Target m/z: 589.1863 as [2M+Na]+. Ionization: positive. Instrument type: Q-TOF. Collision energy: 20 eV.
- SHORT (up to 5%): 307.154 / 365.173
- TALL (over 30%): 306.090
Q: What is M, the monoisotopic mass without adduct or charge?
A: 283.0991
Q: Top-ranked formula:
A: C12H17N3O3S
